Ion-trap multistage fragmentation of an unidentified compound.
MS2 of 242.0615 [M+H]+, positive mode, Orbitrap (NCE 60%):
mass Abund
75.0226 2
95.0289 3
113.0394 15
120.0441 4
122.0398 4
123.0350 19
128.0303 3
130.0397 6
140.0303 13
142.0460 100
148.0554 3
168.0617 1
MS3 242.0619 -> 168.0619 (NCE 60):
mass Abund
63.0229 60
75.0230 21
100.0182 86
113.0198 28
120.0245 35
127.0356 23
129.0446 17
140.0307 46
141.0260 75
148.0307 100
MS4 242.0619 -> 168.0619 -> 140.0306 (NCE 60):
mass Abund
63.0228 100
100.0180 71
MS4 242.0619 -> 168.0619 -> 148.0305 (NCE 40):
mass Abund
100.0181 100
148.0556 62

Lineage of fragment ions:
C11H10F2NO3+ -(C2H2O3)-> C9H8F2N+ -(C2H4)-> C7H4F2N+
Question: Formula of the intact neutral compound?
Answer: C11H9F2NO3
Question: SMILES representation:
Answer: O=C(O)C1CC(=O)N(c2c(F)cccc2F)C1
